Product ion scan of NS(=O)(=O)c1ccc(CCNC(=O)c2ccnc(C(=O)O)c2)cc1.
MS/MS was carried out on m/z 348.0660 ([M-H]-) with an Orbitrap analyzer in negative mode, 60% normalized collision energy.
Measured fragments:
<x>170.028 154.009 118.066 93.960 78.973 64.970 63.962 41.998</x>
<I>0.08 0.26 0.03 0.07 1.00 0.03 0.06 0.04</I>
<label>"C7H8NO2S-" "" "C8H8N-" "" "HNO2S-" "HO2S-" "O2S-" "CNO-"</label>
